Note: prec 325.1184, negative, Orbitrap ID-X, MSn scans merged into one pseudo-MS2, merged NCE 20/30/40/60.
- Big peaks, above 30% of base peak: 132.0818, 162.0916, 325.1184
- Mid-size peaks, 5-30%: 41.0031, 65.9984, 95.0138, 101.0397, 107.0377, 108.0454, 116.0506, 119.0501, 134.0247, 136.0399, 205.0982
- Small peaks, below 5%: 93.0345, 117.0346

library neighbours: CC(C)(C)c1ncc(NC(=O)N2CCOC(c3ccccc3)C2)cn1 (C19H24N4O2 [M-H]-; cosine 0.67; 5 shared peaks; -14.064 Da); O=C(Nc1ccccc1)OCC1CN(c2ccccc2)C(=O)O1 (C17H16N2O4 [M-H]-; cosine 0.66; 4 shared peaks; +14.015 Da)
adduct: [M-H]-
candidate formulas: C13H18F4N2O3 (+1.0 ppm), C9H17F3N8S (+2.4 ppm), C18H18N2O4 (-3.0 ppm); 27 CHNOPSFCl formulas within 5 ppm
formula: C18H18N2O4
fragments: 162.0916 C10H12NO-, 136.0399 C7H6NO2-, 132.0818 C9H10N-, 119.0501 C8H7O-, 116.0506 C8H6N-
smiles: O=C(Nc1ccc2c(c1)OCO2)N1CCOC(c2ccccc2)C1
